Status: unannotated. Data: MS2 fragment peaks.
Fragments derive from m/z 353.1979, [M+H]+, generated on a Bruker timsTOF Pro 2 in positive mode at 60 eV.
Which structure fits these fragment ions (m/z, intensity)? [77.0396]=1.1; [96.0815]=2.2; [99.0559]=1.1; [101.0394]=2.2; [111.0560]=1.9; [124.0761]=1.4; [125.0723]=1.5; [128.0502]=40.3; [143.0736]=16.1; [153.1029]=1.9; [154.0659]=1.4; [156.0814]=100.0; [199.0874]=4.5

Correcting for [M+H]+, the parent compound comes out at 353.1979 - 1.0073 = 352.1906 Da.
Candidate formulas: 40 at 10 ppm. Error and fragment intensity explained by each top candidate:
C17H25FN4O3 -1.3 ppm, 96%
C20H24N4O2 +2.0 ppm, 99%
C13H21FN10O +6.4 ppm, 99%
Coverage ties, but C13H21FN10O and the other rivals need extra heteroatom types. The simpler C20H24N4O2 is right (+2.0 ppm; RDBE 11).
Explaining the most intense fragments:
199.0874 C12H11N2O+, loss of C8H14N2O
156.0814 C11H10N+, loss of C9H15N3O2
143.0736 C10H9N+, loss of C10H16N3O2
128.0502 C9H6N+, loss of C11H19N3O2
Formula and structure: C20H24N4O2; CN1CC2C(CCCN2C(=O)NCCc2ccc3ccccc3n2)C1=O
